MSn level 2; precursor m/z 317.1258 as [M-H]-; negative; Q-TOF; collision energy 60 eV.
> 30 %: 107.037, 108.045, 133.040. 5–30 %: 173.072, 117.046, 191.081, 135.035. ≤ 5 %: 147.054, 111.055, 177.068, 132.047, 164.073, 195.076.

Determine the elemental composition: C15H18N4O4. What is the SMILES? CCc1nnc(C2CN(C(=O)c3cncc(C)c3O)CCO2)o1.
